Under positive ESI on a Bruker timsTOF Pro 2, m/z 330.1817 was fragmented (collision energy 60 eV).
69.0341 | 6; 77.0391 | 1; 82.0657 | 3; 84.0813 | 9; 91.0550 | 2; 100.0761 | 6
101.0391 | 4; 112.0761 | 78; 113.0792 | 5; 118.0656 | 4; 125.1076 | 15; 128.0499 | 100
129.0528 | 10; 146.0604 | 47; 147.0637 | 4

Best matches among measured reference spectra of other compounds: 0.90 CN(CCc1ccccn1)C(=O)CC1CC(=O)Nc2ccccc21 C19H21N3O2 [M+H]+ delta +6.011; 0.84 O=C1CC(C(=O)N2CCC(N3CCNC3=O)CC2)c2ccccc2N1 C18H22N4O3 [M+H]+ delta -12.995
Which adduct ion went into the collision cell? [M+H]+
Formula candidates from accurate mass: C10H25ClFN7O2 (+0.6 ppm), C18H23N3O3 (+1.5 ppm), C16H25F2N3S (+2.1 ppm), C16H28NO4P (-3.6 ppm); 35 CHNOPSFCl formulas within 10 ppm
What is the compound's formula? C18H23N3O3
Q: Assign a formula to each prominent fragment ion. 146.0604 C9H8NO+, 128.0499 C9H6N+, 112.0761 C6H10NO+
What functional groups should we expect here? amide, lactam, benzene ring
Connectivity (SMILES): CN(CCN1CCCC1=O)C(=O)CC1CC(=O)Nc2ccccc21
